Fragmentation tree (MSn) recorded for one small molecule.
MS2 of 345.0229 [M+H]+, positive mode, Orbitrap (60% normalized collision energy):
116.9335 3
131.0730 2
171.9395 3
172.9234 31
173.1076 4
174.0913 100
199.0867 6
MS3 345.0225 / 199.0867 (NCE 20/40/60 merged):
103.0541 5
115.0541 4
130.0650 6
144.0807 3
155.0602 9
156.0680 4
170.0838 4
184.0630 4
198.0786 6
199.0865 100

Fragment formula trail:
C16H14BrN2O2+, minus C4H3BrO gives C12H11N2O+
1. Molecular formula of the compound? C16H13BrN2O2
2. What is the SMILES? Cc1ccc2nc(C)cc(NC(=O)c3ccc(Br)o3)c2c1
